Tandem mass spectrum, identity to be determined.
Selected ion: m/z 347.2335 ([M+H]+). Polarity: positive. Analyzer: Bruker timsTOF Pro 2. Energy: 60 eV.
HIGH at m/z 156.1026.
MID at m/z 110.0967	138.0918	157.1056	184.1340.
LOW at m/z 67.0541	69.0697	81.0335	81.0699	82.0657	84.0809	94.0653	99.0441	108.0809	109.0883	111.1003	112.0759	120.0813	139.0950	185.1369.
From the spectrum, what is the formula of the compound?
C20H30N2O3
Structure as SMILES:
CCOC(=O)C1CCN(C(C)C(=O)Nc2ccc(C(C)C)cc2)CC1
